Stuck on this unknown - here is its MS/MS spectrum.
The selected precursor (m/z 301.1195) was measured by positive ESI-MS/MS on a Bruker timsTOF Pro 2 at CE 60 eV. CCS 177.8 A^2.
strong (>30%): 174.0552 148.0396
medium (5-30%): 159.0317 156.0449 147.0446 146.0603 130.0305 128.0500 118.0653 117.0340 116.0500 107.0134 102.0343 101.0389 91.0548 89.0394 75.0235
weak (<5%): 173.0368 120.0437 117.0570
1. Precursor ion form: [M+H]+
2. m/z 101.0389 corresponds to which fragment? C8H5+
3. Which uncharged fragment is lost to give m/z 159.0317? C7H12NO2
4. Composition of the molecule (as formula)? C16H16N2O4
5. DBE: 10
6. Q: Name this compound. cyclopropylmethyl 3-(2,3-dihydro-1,4-benzodioxin-6-yl)-1H-pyrazole-5-carboxylate
7. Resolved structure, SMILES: O=C(OCC1CC1)c1cc(-c2ccc3c(c2)OCCO3)n[nH]1
